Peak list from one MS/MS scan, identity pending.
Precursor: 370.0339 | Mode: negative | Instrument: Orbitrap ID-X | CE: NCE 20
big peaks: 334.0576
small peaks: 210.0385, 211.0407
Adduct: [M+Cl]-
Proposed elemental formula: C16H17NO3S2
Give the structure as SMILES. CCOC(=O)c1sc(NC(=O)CSc2ccccc2)cc1C
